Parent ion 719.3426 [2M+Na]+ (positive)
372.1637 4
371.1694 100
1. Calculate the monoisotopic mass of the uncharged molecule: 348.1773
2. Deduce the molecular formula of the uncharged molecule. C15H23F3N4O2
3. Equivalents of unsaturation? 5
4. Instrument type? Bruker timsTOF Pro 2
5. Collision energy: 40 eV
6. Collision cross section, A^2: 239.7
